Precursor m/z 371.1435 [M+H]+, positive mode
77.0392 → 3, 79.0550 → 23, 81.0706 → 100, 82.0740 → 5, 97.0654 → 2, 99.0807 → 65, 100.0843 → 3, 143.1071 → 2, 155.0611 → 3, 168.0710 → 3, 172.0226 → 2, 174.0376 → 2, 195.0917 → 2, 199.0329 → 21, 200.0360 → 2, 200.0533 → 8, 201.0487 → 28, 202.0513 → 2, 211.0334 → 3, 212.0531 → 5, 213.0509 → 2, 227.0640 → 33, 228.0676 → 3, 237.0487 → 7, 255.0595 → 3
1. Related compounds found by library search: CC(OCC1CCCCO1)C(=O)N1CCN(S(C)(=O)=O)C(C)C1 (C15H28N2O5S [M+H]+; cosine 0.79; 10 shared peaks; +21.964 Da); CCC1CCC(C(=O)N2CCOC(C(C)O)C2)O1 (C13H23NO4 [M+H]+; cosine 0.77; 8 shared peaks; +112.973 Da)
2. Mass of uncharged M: 370.1351
3. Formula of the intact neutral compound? C20H22N2O3S
4. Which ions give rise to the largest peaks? 227.0640 C13H11N2S+; 201.0487 C11H9N2S+; 99.0807 C6H11O+; 81.0706 C6H9+; 79.0550 C6H7+
5. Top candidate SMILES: CC(OCC1CCCCO1)C(=O)Nc1sc(-c2ccccc2)cc1C#N
6. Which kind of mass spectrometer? Bruker timsTOF Pro 2
7. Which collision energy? 40 eV
8. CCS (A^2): 192.0
